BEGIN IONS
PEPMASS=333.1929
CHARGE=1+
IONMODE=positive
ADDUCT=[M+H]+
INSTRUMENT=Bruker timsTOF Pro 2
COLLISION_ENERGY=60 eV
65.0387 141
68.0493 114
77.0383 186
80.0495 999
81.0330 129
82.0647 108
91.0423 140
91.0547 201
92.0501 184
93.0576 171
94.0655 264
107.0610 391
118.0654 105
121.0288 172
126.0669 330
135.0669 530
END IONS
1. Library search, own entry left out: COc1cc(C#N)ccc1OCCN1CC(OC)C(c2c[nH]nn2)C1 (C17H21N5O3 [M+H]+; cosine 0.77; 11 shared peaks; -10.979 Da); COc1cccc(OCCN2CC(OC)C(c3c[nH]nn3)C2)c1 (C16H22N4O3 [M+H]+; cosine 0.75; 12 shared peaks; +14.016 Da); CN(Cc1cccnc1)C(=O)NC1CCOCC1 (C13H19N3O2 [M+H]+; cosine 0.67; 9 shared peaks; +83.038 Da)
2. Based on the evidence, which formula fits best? C17H24N4O3
3. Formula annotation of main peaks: 135.0669 C6H7N4+, 107.0610 C6H7N2+, 80.0495 C5H6N+
4. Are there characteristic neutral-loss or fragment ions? 77.0383 = phenyl
5. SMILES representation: CCOc1ccccc1OCCN1CC(OC)C(c2c[nH]nn2)C1
